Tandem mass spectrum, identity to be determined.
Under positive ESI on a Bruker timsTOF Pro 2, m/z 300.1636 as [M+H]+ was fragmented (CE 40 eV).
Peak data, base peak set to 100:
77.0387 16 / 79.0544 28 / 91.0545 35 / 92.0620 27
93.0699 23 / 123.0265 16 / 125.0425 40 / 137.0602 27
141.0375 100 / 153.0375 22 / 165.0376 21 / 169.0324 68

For [M+H]+ the neutral molecule weighs 300.1636 - 1.0073 = 299.1563.
The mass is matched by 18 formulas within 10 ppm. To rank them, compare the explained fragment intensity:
C15H25NO3S +2.7 ppm, 100%
C13H19F2N5O +1.9 ppm, 46%
C16H18FN5 +5.7 ppm, 46%
C13H22FN5S -5.6 ppm, 44%
The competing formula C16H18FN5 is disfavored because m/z 141.0375, explained by C15H25NO3S as C7H9OS+, is not a subformula ion of it.
C15H25NO3S (+2.7 ppm, RDBE 4) gives the best fit to the product ions.
With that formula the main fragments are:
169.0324 C8H9O2S+, loss of C7H17NO
141.0375 C7H9OS+, loss of C8H17NO2
125.0425 C7H9S+, loss of C8H17NO3
92.0620 C7H8+, loss of C8H18NO3S
91.0545 C7H7+, loss of C8H19NO3S
Possible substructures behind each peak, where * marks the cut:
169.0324 *c1cc(C)c(C)cc1S(*)(=O)=O
We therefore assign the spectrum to CCCOc1cc(C)c(C)cc1S(=O)(=O)N(CC)CC, a compound of formula C15H25NO3S.
